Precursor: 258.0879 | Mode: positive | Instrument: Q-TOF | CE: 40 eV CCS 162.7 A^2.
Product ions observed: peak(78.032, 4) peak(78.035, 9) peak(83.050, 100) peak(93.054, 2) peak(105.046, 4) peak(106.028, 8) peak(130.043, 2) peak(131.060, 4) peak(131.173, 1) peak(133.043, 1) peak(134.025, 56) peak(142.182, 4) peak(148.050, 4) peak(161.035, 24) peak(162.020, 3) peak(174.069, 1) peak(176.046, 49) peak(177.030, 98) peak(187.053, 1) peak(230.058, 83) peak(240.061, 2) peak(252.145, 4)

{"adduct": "[M+H]+", "precursor_ion": "C13H12N3O3+", "neutral_losses": "C2H4 (ethylene) to 230.058", "formula": "C13H11N3O3", "rdbe": "10", "smiles": "c12ccc(-c3noc(C4CCC4)n3)cc1[nH]c(=O)o2"}
